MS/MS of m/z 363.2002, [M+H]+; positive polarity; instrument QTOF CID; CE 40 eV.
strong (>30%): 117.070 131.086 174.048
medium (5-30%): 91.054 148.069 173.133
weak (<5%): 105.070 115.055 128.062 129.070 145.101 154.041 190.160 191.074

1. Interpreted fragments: 174.048 C6H6F2N3O+, 131.086 C10H11+, 117.070 C9H9+
2. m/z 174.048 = C6H6F2N3O+
3. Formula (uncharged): C19H24F2N4O
4. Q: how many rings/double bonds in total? 9
5. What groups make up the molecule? urea; benzene ring; pyrazole
6. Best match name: 3-[1-(2,2-difluoroethyl)-1H-pyrazol-3-yl]-1-[(4,4-dimethyl-1,2,3,4-tetrahydronaphthalen-1-yl)methyl]urea
7. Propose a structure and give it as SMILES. CC1(C)CCC(CNC(=O)Nc2ccn(CC(F)F)n2)c2ccccc21
